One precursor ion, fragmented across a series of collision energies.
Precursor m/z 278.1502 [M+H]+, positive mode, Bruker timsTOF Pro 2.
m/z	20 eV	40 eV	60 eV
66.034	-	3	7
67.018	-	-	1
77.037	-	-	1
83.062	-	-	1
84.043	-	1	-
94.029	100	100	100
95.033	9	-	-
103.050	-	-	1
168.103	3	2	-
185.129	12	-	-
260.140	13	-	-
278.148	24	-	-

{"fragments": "260.140 C14H18N3O2+; 185.129 C9H17N2O2+; 94.029 C5H4NO+", "formula": "C14H19N3O3", "name": "N-[(2S,3S)-6-oxo-2-(oxolan-2-yl)piperidin-3-yl]-1H-pyrrole-3-carboxamide", "smiles": "O=C1CCC(NC(=O)c2cc[nH]c2)C(C2CCCO2)N1"}
